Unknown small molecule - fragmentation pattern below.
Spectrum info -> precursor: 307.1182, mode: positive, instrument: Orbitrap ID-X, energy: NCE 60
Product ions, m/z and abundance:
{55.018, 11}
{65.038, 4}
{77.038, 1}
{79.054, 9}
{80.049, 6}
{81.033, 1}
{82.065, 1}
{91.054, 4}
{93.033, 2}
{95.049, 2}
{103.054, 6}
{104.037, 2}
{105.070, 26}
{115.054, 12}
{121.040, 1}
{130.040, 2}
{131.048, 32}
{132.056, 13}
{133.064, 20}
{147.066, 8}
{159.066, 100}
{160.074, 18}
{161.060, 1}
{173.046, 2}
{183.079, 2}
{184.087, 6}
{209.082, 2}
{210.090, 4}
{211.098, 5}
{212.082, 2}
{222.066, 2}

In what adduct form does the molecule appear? [M+H]+. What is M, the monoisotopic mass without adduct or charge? 306.1117. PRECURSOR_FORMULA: C17H15N4O2+. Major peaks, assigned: 159.066 C8H7N4+; 131.048 C7H5N3+; 105.070 C8H9+. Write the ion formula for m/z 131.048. C7H5N3+. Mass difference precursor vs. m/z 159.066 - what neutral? C9H8O2. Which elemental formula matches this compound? C17H14N4O2. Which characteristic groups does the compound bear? aniline nitrogen, pyridine, furan, pyrimidine. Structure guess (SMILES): c1coc(C(CNc2ncnc3cnccc23)c2ccco2)c1.
